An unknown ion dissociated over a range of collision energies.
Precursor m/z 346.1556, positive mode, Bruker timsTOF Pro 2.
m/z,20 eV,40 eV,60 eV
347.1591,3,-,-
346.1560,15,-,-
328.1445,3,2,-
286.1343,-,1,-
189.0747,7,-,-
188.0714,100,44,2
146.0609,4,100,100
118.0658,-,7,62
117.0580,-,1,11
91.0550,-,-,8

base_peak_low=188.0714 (C11H10NO2+); base_peak_high=146.0609 (C9H8NO+)
Q: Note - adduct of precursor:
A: [M+H]+
Q: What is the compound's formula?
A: C21H19N3O2
Q: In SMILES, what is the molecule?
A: CC(=O)N1CCc2cc(C(=O)Nc3cccc4ccc(C)nc34)ccc21
